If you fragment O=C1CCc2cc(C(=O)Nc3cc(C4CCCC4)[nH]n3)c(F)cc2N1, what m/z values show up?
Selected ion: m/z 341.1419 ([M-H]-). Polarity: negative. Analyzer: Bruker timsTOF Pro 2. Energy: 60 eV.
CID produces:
- [176.0837:100]
- [144.0459:70] C9H6NO-
- [147.0442:17]
- [164.0524:16] C9H7FNO-
- [134.0380:13]
- [162.0367:11] C9H5FNO-
- [189.0468:8] C10H6FN2O-
- [121.0284:6]
- [163.0441:6]
- [223.0628:6] C12H7N4O-
- [122.0365:5] C5H4N3O-
- [174.0679:5]
- [251.0573:4] C13H7N4O2-
- [148.0521:3] C7H6N3O-
- [116.0151:3]
- [142.0297:3] C9H4NO-
